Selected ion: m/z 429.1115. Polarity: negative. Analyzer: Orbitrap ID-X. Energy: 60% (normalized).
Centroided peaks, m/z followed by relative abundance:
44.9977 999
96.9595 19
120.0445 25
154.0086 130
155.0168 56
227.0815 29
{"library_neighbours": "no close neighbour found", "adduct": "[M+HCOO]-", "formula": "C20H20N2O4S", "precursor_ion": "C21H21N2O6S-", "rdbe": "12", "smiles": "Cc1ccc(S(=O)(=O)N(C)c2ccc(C(=O)NCc3ccco3)cc2)cc1"}
